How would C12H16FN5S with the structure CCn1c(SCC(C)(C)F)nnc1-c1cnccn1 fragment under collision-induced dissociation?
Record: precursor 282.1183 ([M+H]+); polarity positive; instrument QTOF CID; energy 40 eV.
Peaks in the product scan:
strong (>30%): 180.035 234.082
medium (5-30%): 106.040 132.056 174.079 179.027 206.051 208.066 262.113
weak (<5%): 121.052 124.009 151.020 163.008 192.035 207.057
Ion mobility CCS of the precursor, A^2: 161.1
